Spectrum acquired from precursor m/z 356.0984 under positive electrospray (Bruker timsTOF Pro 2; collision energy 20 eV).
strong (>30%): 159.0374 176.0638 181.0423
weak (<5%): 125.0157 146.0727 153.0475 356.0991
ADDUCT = [M+H]+
FORMULA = C16H16ClF2N3O2
SMILES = c1cn(CC(F)F)nc1C(=O)NC1CCCOc2cc(Cl)ccc21
